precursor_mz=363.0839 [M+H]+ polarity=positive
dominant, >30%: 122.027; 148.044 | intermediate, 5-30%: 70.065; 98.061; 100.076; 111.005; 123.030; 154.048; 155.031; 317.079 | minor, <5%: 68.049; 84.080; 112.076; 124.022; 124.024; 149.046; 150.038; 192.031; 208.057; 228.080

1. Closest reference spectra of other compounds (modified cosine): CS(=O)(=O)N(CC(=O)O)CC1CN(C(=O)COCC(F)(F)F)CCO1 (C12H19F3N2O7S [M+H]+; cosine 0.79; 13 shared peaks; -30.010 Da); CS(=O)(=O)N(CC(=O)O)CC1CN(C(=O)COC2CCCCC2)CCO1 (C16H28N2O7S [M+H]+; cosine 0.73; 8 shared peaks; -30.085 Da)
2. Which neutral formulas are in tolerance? C11H17F3N2O6S (+1.9 ppm), C15H20FO5PS (+3.6 ppm), C10H12F6N6S (+4.9 ppm); 143 CHNOPSFCl formulas within 10 ppm
3. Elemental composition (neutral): C11H17F3N2O6S
4. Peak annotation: 317.079 C10H16F3N2O4S+, 155.031 C5H6F3O2+, 154.048 C5H7F3NO+, 148.044 C5H10NO2S+, 122.027 C3H8NO2S+, 100.076 C5H10NO+, 98.061 C5H8NO+, 70.065 C4H8N+
5. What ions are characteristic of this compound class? 100.076 = methylene-morpholinium
6. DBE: 3
7. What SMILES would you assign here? CS(=O)(=O)N(CC(=O)O)CC1CN(C(=O)CC(F)(F)F)CCO1
8. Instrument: Bruker timsTOF Pro 2
9. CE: 40 eV
10. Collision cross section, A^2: 166.0
